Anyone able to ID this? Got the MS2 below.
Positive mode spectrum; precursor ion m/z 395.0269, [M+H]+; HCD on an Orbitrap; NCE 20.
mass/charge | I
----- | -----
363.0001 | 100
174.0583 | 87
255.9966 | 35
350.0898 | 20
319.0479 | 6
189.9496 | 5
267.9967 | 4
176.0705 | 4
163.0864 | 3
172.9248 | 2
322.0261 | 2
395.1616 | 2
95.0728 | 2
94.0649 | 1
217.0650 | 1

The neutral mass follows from [M+H]+ as 395.0269 - 1.0073 = 394.0196 Da.
Elemental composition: C13H19BrN2O5S, -0.5 ppm, RDBE 5.
Annotated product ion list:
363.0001 C12H16BrN2O4S+, loss of methanol (CH4O)
267.9967 C11H11BrNO2+, loss of C2H9NO3S
255.9966 C10H11BrNO2+, loss of C3H9NO3S
189.9496 C5H5BrNO2+, loss of C8H15NO3S
176.0705 C10H10NO2+, loss of C3H10BrNO3S
174.0583 C7H12NO2S+, loss of C6H8BrNO3
Q: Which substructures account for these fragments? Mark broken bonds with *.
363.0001 *C1(CNC(=O)c2ccc(Br)o2)CCN(S(C)(=O)=O)CC1
189.9496 *NC(=O)c1ccc(Br)o1
174.0583 *CC1(*)CCN(S(C)(=O)=O)CC1
All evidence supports C13H19BrN2O5S with the connectivity COC1(CNC(=O)c2ccc(Br)o2)CCN(S(C)(=O)=O)CC1.
